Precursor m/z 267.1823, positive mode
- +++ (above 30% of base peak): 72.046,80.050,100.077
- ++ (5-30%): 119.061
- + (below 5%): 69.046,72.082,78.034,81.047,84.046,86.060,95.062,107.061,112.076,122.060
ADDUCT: [M+H]+
FORMULA: C13H22N4O2
FRAGMENTS: 100.077 C5H10NO+, 80.050 C5H6N+, 72.046 C3H6NO+
NAME: 3-[(4R)-2-(1H-imidazol-2-yl)-4-methoxypyrrolidin-1-yl]-N,N-dimethylpropanamide
SMILES: C(CC(=O)N(C)C)N1CC(OC)CC1c1ncc[nH]1
INSTRUMENT: Bruker timsTOF Pro 2
COLLISION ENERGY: 60 eV
CCS: 160.4
